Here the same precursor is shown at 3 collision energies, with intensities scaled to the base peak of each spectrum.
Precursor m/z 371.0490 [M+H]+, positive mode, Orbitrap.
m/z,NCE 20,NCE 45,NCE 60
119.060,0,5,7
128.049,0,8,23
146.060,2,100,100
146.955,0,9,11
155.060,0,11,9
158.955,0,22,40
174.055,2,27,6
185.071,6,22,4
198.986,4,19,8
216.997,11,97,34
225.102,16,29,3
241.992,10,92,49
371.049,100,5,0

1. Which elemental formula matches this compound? C17H15BrN4O
2. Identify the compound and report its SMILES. O=C(c1ccc2ccccc2n1)N1CC(Cn2cc(Br)cn2)C1
